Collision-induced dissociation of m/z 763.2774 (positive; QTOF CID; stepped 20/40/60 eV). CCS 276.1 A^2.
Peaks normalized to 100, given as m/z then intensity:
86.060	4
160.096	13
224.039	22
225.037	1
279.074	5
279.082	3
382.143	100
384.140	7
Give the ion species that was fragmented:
[2M+H]+
MolecularFormula:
C17H23N3O5S
Rings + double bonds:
8
Connectivity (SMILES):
CN(C)C(=O)COC1CN(C(=O)c2ccc(N3CCCS3(=O)=O)cc2)C1
